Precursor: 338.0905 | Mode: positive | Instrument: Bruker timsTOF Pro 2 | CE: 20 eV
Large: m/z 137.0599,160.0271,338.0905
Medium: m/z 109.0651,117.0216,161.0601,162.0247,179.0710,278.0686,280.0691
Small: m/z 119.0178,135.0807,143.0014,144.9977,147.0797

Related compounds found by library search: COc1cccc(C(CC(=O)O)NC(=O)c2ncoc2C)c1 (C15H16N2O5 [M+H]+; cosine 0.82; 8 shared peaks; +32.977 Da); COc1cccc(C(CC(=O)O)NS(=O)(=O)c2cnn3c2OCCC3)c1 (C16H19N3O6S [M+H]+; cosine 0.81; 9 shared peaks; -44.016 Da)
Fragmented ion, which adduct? [M+H]+
Which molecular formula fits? C15H16ClN3O4
Annotated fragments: 278.0686 C13H13ClN3O2+; 179.0710 C10H11O3+; 161.0601 C10H9O2+; 160.0271 C5H7ClN3O+; 137.0599 C8H9O2+; 135.0807 C9H11O+; 117.0216 C4H6ClN2+; 109.0651 C7H9O+
Losses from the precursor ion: C2H4O2 (acetic acid) to 278.0686
How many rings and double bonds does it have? 9
Write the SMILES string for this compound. c1(OC)cccc(C(CC(=O)O)NC(=O)c2c(Cl)cnn2C)c1
